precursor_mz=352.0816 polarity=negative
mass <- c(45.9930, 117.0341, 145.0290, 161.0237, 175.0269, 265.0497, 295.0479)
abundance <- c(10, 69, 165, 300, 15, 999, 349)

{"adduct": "[M-H]-", "formula": "C19H15NO6", "fragments": "295.0479 C16H9NO5-; 265.0497 C16H9O4-; 161.0237 C9H5O3-", "smiles": "CC(=O)CC(c1ccc([N+](=O)[O-])cc1)c1c(O)c2ccccc2oc1=O", "name": "Acenocoumarol", "instrument": "Orbitrap ID-X", "collision_energy": "45% (normalized)"}
